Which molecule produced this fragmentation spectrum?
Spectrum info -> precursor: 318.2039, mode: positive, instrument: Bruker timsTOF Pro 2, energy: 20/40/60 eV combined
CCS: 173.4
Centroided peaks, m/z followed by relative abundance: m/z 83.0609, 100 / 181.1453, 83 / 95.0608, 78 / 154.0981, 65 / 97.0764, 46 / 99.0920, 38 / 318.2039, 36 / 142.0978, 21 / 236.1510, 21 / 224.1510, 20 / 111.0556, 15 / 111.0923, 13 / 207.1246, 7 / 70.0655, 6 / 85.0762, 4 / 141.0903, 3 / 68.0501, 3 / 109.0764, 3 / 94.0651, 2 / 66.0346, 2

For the [M+H]+ case the neutral comes to 318.2039 - 1.0073 = 317.1966 Da.
With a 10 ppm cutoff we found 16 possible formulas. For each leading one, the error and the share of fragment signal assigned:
C15H23N7O +0.7 ppm, 100%
C12H24FN7O2 -2.9 ppm, 95%
C13H28N5O2P -4.5 ppm, 95%
C12H27N7OS -9.9 ppm, 95%
The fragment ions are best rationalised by C15H23N7O (delta +0.7 ppm, RDBE 8).
Diagnostic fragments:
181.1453 C9H17N4+, loss of C6H7N3O
154.0981 C7H12N3O+, loss of C8H12N4
97.0764 C5H9N2+, loss of C10H15N5O
95.0608 C5H7N2+, loss of C10H17N5O
83.0609 C4H7N2+, loss of C11H17N5O
Formula C15H23N7O - structure Cc1n[nH]cc1CNC(=O)N1CCN(C)C(c2nccn2C)C1.
